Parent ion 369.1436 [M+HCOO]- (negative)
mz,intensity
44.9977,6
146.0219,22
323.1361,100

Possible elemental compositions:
C17H19F3N2O (+1.4 ppm), C13H21N6O2P (-3.0 ppm), C15H24N4S2 (+3.6 ppm); 23 CHNOPSFCl formulas within 5 ppm
Which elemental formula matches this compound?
C17H19F3N2O
What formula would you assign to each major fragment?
323.1361 C17H18F3N2O-, 146.0219 C6H3F3N-
Functional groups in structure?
urea; benzene ring; aryl fluoride
Enter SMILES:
O=C(Nc1ccc(F)c(F)c1F)NC12CC3CC(CC(C3)C1)C2
Instrument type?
Orbitrap ID-X
Energy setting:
20% (normalized)
